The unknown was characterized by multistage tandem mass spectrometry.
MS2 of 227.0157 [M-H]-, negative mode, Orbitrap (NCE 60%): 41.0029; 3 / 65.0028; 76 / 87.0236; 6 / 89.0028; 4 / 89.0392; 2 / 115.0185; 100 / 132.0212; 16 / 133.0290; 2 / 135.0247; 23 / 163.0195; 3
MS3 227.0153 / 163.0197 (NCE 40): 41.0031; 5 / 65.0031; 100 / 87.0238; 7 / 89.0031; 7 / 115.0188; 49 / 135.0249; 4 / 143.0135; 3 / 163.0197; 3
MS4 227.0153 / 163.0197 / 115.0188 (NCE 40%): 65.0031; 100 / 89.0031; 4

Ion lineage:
C10H5F2O4-, minus CHFO2 gives C9H4FO2-, minus CHFO gives C8H3O-
1. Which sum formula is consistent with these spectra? C10H6F2O4
2. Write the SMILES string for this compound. O=C(O)c1cc2ccc(OC(F)F)cc2o1
